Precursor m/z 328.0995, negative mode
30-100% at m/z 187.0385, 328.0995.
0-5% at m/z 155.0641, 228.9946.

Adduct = [M-H]-
Neutral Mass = 329.1077
Formula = C13H20ClN5OS
Name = 2-[(4-chloro-1,3-dimethyl-1H-pyrazol-5-yl)carbonyl]-N-cyclohexylhydrazinecarbothioamide
Smiles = Cc1nn(C)c(C(=O)NNC(=S)NC2CCCCC2)c1Cl
Instrument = Orbitrap ID-X
Collision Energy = NCE 20
